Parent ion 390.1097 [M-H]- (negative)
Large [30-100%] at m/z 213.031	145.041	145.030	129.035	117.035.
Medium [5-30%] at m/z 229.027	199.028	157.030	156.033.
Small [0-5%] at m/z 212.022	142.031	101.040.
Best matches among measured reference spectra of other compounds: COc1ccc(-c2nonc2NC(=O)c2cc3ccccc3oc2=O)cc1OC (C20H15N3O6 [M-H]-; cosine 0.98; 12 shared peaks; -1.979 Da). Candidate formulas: C21H17N3O5 (+0.4 ppm), C11H23FN3O9P (+3.5 ppm), C14H28ClFNO4PS (+5.3 ppm), C14H22N3O8P (+6.5 ppm), C12H20F3N3O8 (-8.4 ppm); 142 CHNOPSFCl formulas within 10 ppm. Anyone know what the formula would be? C21H17N3O5. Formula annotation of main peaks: 213.031 C11H5N2O3-; 145.041 C8H5N2O-; 145.030 C9H5O2-; 129.035 C9H5O-; 117.035 C8H5O-. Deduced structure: c1(=O)oc2ccccc2cc1C(=O)Nc1nonc1-c1ccc(OC(C)C)cc1. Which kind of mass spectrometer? Bruker timsTOF Pro 2. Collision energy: 40 eV. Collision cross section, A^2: 199.6.
